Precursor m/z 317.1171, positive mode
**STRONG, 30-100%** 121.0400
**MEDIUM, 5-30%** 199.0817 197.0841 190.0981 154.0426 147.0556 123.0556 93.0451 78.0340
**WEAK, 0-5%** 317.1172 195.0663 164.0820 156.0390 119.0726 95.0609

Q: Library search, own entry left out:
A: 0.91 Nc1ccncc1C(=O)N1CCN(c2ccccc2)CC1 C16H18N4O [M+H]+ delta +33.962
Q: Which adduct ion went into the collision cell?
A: [M+H]+
Q: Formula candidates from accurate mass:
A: C11H14F2N6O3 (+0.9 ppm), C8H19Cl2FN8 (+1.4 ppm), C16H17ClN4O (+2.3 ppm), C13H23ClF2O2S (+7.2 ppm); 61 CHNOPSFCl formulas within 10 ppm
Q: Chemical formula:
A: C16H17ClN4O
Q: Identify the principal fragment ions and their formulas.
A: 197.0841 C10H14ClN2+; 190.0981 C10H12N3O+; 154.0426 C8H9ClN+; 147.0556 C8H7N2O+; 123.0556 C6H7N2O+; 121.0400 C6H5N2O+; 93.0451 C5H5N2+; 78.0340 C5H4N+
Q: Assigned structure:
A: Nc1ccncc1C(=O)N1CCN(c2cccc(Cl)c2)CC1
Q: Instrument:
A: Bruker timsTOF Pro 2
Q: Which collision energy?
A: 40 eV
Q: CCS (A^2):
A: 177.0
